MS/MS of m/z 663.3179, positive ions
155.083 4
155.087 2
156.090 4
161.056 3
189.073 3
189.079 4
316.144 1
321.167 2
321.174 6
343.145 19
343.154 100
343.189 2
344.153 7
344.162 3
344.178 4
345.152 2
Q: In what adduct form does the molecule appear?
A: [2M+Na]+
Q: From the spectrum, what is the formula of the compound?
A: C19H20N4O
Q: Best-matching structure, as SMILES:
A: CC(c1ccc2ccccc2c1)N(C(=O)Cn1cncn1)C1CC1
Q: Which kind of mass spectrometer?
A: Bruker timsTOF Pro 2
Q: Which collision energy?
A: 60 eV
Q: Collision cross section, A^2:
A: 242.8
